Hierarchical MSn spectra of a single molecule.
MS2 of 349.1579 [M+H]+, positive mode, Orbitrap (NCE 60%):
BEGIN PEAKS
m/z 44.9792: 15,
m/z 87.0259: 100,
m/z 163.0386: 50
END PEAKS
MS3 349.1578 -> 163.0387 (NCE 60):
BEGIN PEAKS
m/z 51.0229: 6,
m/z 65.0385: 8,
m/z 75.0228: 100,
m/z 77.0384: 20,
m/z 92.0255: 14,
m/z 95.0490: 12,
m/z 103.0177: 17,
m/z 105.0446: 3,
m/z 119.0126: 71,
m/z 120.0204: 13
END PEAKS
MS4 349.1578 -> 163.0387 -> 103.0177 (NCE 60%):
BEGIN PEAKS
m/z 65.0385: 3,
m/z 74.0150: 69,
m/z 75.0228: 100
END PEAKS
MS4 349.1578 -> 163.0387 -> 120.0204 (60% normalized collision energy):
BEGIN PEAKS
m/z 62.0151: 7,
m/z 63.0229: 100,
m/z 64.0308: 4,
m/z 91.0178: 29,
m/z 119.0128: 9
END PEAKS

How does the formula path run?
C18H25N2O3S+ -(C9H18N2S)-> C9H7O3+ -(C2H4O2)-> C7H3O+
C18H25N2O3S+ -(C9H18N2S)-> C9H7O3+ -(C2H3O)-> C7H4O2+
Assigned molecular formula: C18H24N2O3S
Compound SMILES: COC(=O)c1ccc(C(=O)N2CCCN(C3CCSC3)CC2)cc1
Best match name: methyl 4-[4-(thiolan-3-yl)-1,4-diazepane-1-carbonyl]benzoate
